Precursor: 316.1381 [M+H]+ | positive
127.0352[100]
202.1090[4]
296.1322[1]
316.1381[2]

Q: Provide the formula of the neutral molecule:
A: C16H15F2N5
Q: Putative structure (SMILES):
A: c1cc(CNc2nccc(-n3nc(C)cc3C)n2)c(F)cc1F
Q: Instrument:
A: Orbitrap ID-X
Q: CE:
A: NCE 45
